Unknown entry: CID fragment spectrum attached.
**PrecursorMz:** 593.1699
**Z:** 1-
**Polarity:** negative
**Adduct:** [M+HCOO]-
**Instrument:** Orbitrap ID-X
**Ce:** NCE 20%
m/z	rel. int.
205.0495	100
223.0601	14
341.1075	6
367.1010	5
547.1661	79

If [M+HCOO]- is correct, the neutral compound is 593.1699 - 44.9982 = 548.1717 Da.
Mass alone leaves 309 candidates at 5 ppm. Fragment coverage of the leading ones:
C27H32O10S +0.1 ppm, 61%
C27H23F3N8S -0.3 ppm, 61%
C19H28N6O13 +0.5 ppm, 61%
C23H32O15 -4.4 ppm, 100%
Top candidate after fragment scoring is C23H32O15 at -4.4 ppm with RDBE 8.
Interpreting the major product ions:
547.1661 C23H31O15-, loss of formic acid from the adduct (CH2O2)
367.1010 C17H19O9-, loss of C7H14O8
341.1075 C12H21O11-, loss of C12H12O6
223.0601 C11H11O5-, loss of C13H22O12
205.0495 C11H9O4-, loss of C13H24O13
For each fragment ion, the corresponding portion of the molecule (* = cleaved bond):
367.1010 *C1(CO)OC(CO)C(O)C1OC(=O)C=Cc1cc(OC)c(O)c(OC)c1
341.1075 *OC1C(O)C(CO)OC1(CO)OC1OC(CO)C(O)C(O)C1O
223.0601 *OC(=O)C=Cc1cc(OC)c(O)c(OC)c1
205.0495 *C(=O)C=Cc1cc(OC)c(O)c(OC)c1
Any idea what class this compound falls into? Hydroxycinnamic acids and derivatives
Genus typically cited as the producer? Polygala
These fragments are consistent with Sibiricose A6, C23H32O15 (COc1cc(C=CC(=O)OC2C(O)C(CO)OC2(CO)OC2OC(CO)C(O)C(O)C2O)cc(OC)c1O).
